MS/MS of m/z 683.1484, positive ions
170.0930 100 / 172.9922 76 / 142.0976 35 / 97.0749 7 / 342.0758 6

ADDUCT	[2M+H]+
NEUTRAL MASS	341.0698
FORMULA	C15H17Cl2N3O2
FRAGMENTS	172.9922 C8H7Cl2+, 170.0930 C7H12N3O2+, 142.0976 C6H12N3O+, 97.0749 C5H9N2+
GROUPS	lactam, tertiary amine, benzene ring, piperazine, aryl chloride
SMILES	CC(c1ccc(Cl)c(Cl)c1)N1CCN2C(=O)C(=O)NCC2C1
NAME	8-[1-(3,4-dichlorophenyl)ethyl]-octahydro-1H-[1,4]diazino[1,2-a]pyrazine-3,4-dione
INSTRUMENT	Bruker timsTOF Pro 2
COLLISION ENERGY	60 eV
CCS	257.1
